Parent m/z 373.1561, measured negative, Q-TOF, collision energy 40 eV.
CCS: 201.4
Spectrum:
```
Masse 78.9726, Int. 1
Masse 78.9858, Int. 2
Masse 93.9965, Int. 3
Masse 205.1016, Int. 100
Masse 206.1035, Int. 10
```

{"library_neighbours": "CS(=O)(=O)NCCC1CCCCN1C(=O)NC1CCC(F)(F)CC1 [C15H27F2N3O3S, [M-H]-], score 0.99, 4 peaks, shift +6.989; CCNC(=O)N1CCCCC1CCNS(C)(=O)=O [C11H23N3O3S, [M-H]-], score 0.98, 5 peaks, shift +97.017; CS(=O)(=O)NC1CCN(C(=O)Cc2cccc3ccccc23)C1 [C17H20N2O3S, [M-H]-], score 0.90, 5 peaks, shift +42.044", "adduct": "[M-H]-", "neutral_mass": "374.1624", "formula": "C15H26N4O5S", "groups": "imide; sulfonamide; urea; piperidine", "smiles": "CS(=O)(=O)NCCC1CCCCN1C(=O)NCCN1C(=O)CCC1=O", "name": "N-[2-(2,5-dioxopyrrolidin-1-yl)ethyl]-2-(2-methanesulfonamidoethyl)piperidine-1-carboxamide"}
